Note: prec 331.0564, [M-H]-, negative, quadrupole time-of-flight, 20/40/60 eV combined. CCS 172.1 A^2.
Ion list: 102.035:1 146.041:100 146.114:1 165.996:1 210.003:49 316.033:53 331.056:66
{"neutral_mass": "332.0631", "formula": "C16H13FN2O3S", "smiles": "COc1ccc(NS(=O)(=O)c2ccc(F)c3ncccc23)cc1"}
